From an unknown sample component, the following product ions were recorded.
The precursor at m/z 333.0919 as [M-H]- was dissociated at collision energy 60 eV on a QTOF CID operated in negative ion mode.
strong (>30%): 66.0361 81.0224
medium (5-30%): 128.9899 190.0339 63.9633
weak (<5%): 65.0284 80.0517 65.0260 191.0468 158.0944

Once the [M-H]- adduct is accounted for, M = 333.0919 + 1.0073 = 334.0992 Da.
85 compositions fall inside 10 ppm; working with C16H18N2O4S (+1.3 ppm; RDBE 9).
Diagnostic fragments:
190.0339 C10H8NOS-, loss of C6H9NO3
128.9899 C4H3NO2S-, loss of C12H14NO2
81.0224 C4H3NO-, loss of C12H14NO3S
66.0361 C4H4N-, loss of C12H13NO4S
65.0284 C4H3N-, loss of C12H14NO4S
63.9633 O2S-, loss of C16H17N2O2
These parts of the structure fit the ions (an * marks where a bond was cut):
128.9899 *c1cc(S(*)(=O)=O)c[nH]1
66.0361 *c1c[nH]c(*)c1
65.0284 *c1c[nH]c(*)c1
Result: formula C16H18N2O4S, SMILES CC1(C)CC(NS(=O)(=O)c2c[nH]c(C(=O)O)c2)c2ccccc21
